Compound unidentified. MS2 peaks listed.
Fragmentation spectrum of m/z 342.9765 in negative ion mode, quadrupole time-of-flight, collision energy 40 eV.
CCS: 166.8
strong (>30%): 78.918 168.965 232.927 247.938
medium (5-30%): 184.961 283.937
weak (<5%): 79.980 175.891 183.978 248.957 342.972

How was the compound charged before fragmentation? [M-H]-. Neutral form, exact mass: 343.9830. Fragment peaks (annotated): 247.938 C7H7BrNO2S-, 232.927 C7H6BrO2S-, 168.965 C7H6Br-, 78.918 Br-. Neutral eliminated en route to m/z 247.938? C5H5NO. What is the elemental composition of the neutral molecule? C12H13BrN2O3S. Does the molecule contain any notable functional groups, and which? sulfonamide; benzene ring; aryl bromide. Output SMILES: Cc1cc(CNS(=O)(=O)c2ccc(Br)cc2C)on1.
